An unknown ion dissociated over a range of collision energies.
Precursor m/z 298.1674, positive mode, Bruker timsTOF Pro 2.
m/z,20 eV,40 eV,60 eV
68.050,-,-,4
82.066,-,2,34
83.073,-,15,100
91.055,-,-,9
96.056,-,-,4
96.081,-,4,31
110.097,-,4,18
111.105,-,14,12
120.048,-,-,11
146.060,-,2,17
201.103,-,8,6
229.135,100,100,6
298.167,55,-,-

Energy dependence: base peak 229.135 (C14H17N2O+) at low CE -> 83.073 (C5H9N+) at high CE.
{"adduct": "[M+H]+", "formula": "C16H19N5O", "smiles": "N#Cc1ccccc1OCCN1CCCCC1c1nc[nH]n1"}
